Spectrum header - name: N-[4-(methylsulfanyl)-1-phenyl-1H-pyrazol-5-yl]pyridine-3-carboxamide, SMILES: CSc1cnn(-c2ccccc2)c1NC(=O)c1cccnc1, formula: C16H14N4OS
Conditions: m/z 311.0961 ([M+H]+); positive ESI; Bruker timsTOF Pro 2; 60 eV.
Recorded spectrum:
77.039 4 C6H5+
78.035 100 C5H4N+
79.042 66 C5H5N+
104.050 3
105.046 3 C6H5N2+
106.029 14 C6H4NO+
116.050 3
117.057 2
119.061 4
131.061 4
163.033 3
186.067 3 C10H8N3O+
Ion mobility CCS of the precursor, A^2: 173.1
